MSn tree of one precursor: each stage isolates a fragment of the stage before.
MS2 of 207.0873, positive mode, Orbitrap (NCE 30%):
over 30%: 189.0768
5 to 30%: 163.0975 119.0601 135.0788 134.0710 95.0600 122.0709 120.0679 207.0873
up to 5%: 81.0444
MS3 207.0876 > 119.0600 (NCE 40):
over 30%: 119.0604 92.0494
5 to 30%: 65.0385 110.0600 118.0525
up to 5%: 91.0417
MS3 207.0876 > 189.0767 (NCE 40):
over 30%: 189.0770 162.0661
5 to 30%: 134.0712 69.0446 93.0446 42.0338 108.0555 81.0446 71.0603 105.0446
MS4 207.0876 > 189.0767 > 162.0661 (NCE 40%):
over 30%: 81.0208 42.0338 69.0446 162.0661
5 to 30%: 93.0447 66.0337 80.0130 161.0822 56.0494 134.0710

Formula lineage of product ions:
C9H11N4O2+ -(H2O)-> C9H9N4O+ -(CHN)-> C8H8N3O+
Q: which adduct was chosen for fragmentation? [M+H]+. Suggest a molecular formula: C9H10N4O2. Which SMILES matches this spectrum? Cc1nn(C)c(-n2cccn2)c1C(=O)O.
